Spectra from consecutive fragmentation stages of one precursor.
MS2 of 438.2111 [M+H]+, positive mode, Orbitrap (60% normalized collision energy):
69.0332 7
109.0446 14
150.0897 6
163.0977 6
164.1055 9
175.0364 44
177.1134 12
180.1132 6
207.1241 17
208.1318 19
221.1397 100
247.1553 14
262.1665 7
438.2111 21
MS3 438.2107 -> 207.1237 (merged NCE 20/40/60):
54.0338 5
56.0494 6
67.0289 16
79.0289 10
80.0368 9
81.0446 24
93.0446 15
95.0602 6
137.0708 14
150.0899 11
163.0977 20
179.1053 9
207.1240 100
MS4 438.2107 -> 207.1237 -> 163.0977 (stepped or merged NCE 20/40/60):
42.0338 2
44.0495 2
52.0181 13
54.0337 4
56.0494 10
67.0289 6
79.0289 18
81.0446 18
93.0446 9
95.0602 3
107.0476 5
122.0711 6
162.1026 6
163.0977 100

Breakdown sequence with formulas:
C21H27F3N5O2+ -(C11H12F3NO)-> C10H15N4O+ -(C2H4O)-> C8H11N4+
FORMULA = C21H26F3N5O2
SMILES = Cc1nc(N2CCOCC2)cc(N2CCN(Cc3ccc(OC(F)(F)F)cc3)CC2)n1
